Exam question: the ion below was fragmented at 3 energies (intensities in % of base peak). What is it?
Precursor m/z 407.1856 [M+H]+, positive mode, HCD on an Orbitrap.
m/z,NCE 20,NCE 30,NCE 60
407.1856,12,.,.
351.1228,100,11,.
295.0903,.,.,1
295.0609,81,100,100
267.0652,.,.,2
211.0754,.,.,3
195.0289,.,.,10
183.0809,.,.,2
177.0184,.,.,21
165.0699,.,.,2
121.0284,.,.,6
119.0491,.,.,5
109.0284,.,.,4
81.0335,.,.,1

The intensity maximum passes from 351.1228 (C21H19O5+) at low energy to 295.0609 (C17H11O5+) at high energy.
- Annotated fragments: 351.1228 C21H19O5+; 295.0609 C17H11O5+
- Neutral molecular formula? C25H26O5
- Can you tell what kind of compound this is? Phenylpropanoids and polyketides > Isoflavonoids > Isoflavans
- Biosynthesis-based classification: Shikimates and Phenylpropanoids > Isoflavonoids > Isoflavones
- Compound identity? 6,8-diprenylgenistein
- Compound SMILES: C(C=C(C)C)c1c(O)c(CC=C(C)C)c2occ(-c3ccc(O)cc3)c(=O)c2c1O
- Typical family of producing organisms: Fabaceae
